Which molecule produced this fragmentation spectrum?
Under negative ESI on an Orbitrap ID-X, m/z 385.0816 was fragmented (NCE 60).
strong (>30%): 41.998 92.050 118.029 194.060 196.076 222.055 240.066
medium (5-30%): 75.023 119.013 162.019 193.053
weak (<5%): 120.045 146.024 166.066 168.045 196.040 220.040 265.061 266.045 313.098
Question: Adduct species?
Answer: [M-H]-
Question: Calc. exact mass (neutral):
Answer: 386.0903
Question: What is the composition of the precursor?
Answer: C22H13N2O5-
Question: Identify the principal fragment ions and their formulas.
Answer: 240.066 C14H10NO3-; 222.055 C14H8NO2-; 196.076 C13H10NO-; 194.060 C13H8NO-; 162.019 C8H4NO3-; 118.029 C7H4NO-; 92.050 C6H6N-; 41.998 CNO-
Question: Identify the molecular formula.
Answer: C22H14N2O5
Question: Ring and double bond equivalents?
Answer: 17
Question: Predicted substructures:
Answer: carboxylic acid, amide, imide, benzene ring
Question: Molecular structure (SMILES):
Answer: c1cccc(N2C(=O)c3ccc(C(=O)Nc4cccc(C(=O)O)c4)cc3C2=O)c1
